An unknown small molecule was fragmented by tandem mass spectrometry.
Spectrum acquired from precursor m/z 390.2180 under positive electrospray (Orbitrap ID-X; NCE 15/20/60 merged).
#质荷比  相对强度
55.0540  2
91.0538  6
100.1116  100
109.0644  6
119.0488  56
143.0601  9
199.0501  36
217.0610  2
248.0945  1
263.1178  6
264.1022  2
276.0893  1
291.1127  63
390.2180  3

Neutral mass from [M+H]+: 390.2180 - 1.0073 = 389.2107 Da.
Considering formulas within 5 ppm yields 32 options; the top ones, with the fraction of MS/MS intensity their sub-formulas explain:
C16H29ClFN7O +0.3 ppm, 95%
C15H29FN7O2P +0.7 ppm, 83%
C24H27N3O2 +1.0 ppm, 99%
C14H25F2N9O2 +2.0 ppm, 83%
C16H31N5O4S +2.7 ppm, 84%
C24H27N3O2 explains the most fragment signal, so it is taken as the formula (+1.0 ppm, 13 rings plus double bonds).
Subformula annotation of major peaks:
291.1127 C18H15N2O2+, loss of C6H13N
199.0501 C11H7N2O2+, loss of C13H21N
143.0601 C9H7N2+, loss of C15H21NO2
119.0488 C8H7O+, loss of C16H21N3O
100.1116 C6H14N+, loss of C18H14N2O2
Give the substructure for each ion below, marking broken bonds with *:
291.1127 *C(=O)c1[nH]c2ccc(C)cc2c1NC(=O)c1cccc(C)c1
199.0501 *C(=O)Nc1c(C(*)=O)[nH]c2ccc(C)cc12
143.0601 *Nc1c(*)[nH]c2ccc(C)cc12
119.0488 *C(=O)c1cccc(C)c1
Hence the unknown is Cc1cccc(C(=O)Nc2c(C(=O)N3CCC(C)CC3)[nH]c3ccc(C)cc23)c1, corresponding to C24H27N3O2.
